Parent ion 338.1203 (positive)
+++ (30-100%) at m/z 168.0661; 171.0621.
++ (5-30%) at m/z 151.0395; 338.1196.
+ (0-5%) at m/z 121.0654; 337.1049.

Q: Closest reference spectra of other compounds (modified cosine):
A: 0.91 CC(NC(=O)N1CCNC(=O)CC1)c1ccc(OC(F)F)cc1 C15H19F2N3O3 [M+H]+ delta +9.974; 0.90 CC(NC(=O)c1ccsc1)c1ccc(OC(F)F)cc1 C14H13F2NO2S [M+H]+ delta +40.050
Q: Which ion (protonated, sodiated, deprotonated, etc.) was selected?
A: [M+H]+
Q: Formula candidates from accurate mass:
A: C17H17F2NO4 (+1.4 ppm), C20H19NO2S (-1.9 ppm), C12H17F6NO3 (+5.2 ppm), C9H22ClF2N5O2S (-6.1 ppm), C7H19Cl2F2N9 (+6.4 ppm); 62 CHNOPSFCl formulas within 10 ppm
Q: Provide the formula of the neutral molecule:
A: C17H17F2NO4
Q: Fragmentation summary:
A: 171.0621 C9H9F2O+; 168.0661 C8H10NO3+; 151.0395 C8H7O3+
Q: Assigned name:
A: N-{1-[4-(difluoromethoxy)phenyl]ethyl}-2-hydroxy-4-methoxybenzamide
Q: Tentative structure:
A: COc1ccc(C(=O)NC(C)c2ccc(OC(F)F)cc2)c(O)c1
Q: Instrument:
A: Bruker timsTOF Pro 2
Q: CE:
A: 20 eV
Q: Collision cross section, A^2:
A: 179.4
